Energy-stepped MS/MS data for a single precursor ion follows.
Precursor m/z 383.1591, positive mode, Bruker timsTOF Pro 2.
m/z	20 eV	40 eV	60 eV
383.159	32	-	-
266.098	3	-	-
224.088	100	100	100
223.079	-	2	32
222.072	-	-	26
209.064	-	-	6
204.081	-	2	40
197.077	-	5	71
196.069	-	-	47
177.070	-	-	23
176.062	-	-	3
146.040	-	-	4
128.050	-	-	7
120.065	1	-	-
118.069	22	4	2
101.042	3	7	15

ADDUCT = [M+H]+
FRAGMENTS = 224.088 C15H11FN+, 223.079 C15H10FN+, 222.072 C15H9FN+, 204.081 C15H10N+, 177.070 C14H9+, 118.069 C5H12NS+, 101.042 C5H9S+
FORMULA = C22H23FN2OS
SMILES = O=C(CCc1c(-c2ccccc2)[nH]c2ccc(F)cc12)NC1CCSCC1
